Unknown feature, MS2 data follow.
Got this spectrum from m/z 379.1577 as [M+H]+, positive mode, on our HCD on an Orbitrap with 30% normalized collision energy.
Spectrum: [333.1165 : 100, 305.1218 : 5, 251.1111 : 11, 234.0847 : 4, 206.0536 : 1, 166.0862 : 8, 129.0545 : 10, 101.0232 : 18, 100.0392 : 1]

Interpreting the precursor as [M+H]+ gives M = 379.1577 - 1.0073, i.e. 378.1504 Da.
Elemental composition C15H21F3N4O4 (-2.8 ppm, RDBE 6), picked from 55 formulas within 5 ppm.
Assigned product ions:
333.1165 C13H16F3N4O3+, loss of ethanol (C2H6O)
305.1218 C12H16F3N4O2+, loss of C3H6O2 (methyl acetate or propionic acid)
251.1111 C9H14F3N4O+, loss of C6H8O3
234.0847 C9H11F3N3O+, loss of C6H11NO3
166.0862 C9H12NO2+, loss of C6H10F3N3O2
129.0545 C6H9O3+, loss of C9H13F3N4O
101.0232 C4H5O3+, loss of C11H17F3N4O
Which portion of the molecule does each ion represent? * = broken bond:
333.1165 *C(=O)CCC(=O)N1CCC(n2nc(C(F)(F)F)n(C)c2=O)CC1
305.1218 *CCC(=O)N1CCC(n2nc(C(F)(F)F)n(C)c2=O)CC1
251.1111 *N1CCC(n2nc(C(F)(F)F)n(C)c2=O)CC1
234.0847 *CCC(CC*)n1nc(C(F)(F)F)n(C)c1=O
Record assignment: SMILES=CCOC(=O)CCC(=O)N1CCC(n2nc(C(F)(F)F)n(C)c2=O)CC1; formula=C15H21F3N4O4
